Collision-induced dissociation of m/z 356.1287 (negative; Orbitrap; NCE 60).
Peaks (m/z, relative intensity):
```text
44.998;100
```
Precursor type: [M+HCOO]-. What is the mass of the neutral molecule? 311.1304. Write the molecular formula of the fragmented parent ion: C15H22N3O5S-. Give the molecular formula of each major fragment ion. 44.998 CHO2-. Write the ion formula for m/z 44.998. CHO2-. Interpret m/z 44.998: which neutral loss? C14H21N3O3S. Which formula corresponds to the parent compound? C14H21N3O3S. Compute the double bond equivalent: 6. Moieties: methoxy; urea; carbamate; piperidine; thiophene. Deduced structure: COC(=O)N1CCC(CNC(=O)NCc2cccs2)CC1.
